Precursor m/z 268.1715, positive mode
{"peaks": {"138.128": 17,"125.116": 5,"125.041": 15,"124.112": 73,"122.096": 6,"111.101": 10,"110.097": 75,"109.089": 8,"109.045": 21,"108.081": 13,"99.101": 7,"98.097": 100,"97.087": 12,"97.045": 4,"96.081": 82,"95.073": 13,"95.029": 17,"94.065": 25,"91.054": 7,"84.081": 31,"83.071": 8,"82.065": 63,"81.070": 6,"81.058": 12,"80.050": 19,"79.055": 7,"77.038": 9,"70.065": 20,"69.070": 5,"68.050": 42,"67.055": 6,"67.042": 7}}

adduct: [M+H]+
candidate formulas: C15H22FNO2 (+2.9 ppm), C15H25NOS (-5.5 ppm), C8H19F2N7O (+8.6 ppm), C10H25N3O3S (+9.6 ppm); 9 CHNOPSFCl formulas within 10 ppm
formula: C15H22FNO2
precursor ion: C15H23FNO2+
fragments: 110.097 C7H12N+; 98.097 C6H12N+; 96.081 C6H10N+
diagnostic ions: 109.045 = fluorobenzyl, 84.081 = tetrahydropyridinium (piperidine type)
smiles: CCC(O)CN1CCC(Oc2cccc(F)c2)CC1
instrument: Bruker timsTOF Pro 2
collision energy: 60 eV
ccs: 165.9
